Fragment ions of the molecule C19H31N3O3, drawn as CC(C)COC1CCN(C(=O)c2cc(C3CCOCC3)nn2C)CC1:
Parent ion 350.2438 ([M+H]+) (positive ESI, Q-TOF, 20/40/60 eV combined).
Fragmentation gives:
HIGH, > 30 %: [350.2447 [C19H32N3O3+], 193.0985 [C10H13N2O2+]]
MID, 5–30 %: [276.1712 [C15H22N3O2+], 175.0875 [C10H11N2O+], 163.0871 [C9H11N2O+], 135.0560 [C7H7N2O+]]
LOW, ≤ 5 %: [83.0494 [C5H7O+], 320.2339 [C18H30N3O2+]]
Collision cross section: 197.3
